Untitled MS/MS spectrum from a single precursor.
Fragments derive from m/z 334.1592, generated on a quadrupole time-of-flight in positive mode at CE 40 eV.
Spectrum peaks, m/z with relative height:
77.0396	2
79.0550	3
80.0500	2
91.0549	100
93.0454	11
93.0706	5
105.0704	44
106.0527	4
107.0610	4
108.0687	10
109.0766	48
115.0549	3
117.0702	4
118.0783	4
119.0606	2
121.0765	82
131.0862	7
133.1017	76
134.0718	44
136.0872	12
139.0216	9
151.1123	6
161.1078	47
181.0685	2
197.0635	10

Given [M+H]+, one obtains M = 334.1592 - 1.0073 = 333.1519 Da.
Elemental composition C17H23N3O2S (+2.5 ppm, RDBE 8), picked from 48 formulas within 10 ppm.
Can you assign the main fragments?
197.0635 C10H13O2S+, loss of C7H11N3
136.0872 C7H10N3+, loss of C10H14O2S
134.0718 C7H8N3+, loss of C10H16O2S
133.1017 C10H13+, loss of C7H11N3O2S
121.0765 C7H9N2+, loss of C10H15NO2S
109.0766 C6H9N2+, loss of C11H15NO2S
108.0687 C6H8N2+, loss of C11H16NO2S
93.0454 C5H5N2+, loss of C12H19NO2S
91.0549 C7H7+, loss of C10H17N3O2S; benzyl/tropylium
Answer: C17H23N3O2S, Cc1nccnc1CCNS(=O)(=O)c1ccc(CC(C)C)cc1
